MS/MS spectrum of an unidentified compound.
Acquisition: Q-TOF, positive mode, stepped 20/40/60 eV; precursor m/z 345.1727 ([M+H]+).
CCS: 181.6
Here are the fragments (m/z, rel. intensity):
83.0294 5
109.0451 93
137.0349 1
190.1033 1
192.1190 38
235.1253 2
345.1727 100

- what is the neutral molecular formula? C18H21FN4O2
- What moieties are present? amide, methoxy, tertiary amine, benzene ring, piperidine, aryl fluoride
- What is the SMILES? COc1ccc(C(=O)NC2CCN(Cc3ccccc3F)CC2)nn1
